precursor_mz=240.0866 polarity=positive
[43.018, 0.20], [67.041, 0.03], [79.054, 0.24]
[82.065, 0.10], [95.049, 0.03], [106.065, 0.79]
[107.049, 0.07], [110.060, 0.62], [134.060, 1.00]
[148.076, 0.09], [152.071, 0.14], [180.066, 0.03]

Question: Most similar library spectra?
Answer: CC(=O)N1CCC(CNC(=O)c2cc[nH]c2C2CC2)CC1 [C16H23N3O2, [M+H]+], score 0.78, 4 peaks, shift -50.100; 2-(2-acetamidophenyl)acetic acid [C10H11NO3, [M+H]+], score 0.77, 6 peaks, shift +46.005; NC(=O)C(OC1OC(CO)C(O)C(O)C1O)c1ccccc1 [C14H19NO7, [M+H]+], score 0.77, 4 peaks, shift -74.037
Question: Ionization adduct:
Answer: [M+H]+
Question: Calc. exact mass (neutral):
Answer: 239.0794
Question: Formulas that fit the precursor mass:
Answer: C11H13NO5 (-0.2 ppm), C7H9F4N5 (-0.4 ppm), C9H15F2NO2S (+0.7 ppm), C12H17NS2 (-3.8 ppm), C8H14FNO6 (-5.0 ppm); 6 CHNOPSFCl formulas within 5 ppm
Question: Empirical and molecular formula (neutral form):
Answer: C11H13NO5
Question: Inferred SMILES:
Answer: CC(=O)c1[nH]cc(CCC(=O)O)c1CC(=O)O
Question: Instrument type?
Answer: Orbitrap ID-X
Question: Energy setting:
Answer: NCE 60
